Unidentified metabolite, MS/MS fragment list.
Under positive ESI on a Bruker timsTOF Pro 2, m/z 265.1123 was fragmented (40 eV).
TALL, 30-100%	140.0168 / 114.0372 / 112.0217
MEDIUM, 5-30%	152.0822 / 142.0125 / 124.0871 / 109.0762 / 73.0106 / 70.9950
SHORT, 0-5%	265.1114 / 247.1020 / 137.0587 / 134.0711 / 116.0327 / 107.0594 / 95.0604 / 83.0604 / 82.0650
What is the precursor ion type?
[M+H]+
What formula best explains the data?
C12H16N4OS
Structure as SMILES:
Cc1nc(C)c(C(=O)Nc2c(C)nn(C)c2C)s1
Common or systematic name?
2,4-dimethyl-N-(1,3,5-trimethyl-1H-pyrazol-4-yl)-1,3-thiazole-5-carboxamide
